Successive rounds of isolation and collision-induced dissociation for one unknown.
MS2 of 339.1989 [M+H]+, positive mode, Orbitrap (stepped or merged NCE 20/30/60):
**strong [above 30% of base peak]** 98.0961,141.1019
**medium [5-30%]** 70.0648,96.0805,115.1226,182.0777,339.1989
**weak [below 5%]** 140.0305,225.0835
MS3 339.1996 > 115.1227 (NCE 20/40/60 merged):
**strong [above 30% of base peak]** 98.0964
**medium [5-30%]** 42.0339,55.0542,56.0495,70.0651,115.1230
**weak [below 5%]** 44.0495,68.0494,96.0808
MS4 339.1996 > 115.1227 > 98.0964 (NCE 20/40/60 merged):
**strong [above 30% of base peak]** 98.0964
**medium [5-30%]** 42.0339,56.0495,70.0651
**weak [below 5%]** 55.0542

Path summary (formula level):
C17H25F2N4O+ -(C11H10F2N2O)-> C6H15N2+ -(H3N)-> C6H12N+
Neutral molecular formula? C17H24F2N4O. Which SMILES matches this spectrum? c1c(F)ccc(N2CCC(NC(=O)NCC3CCCN3C)C2)c1F.
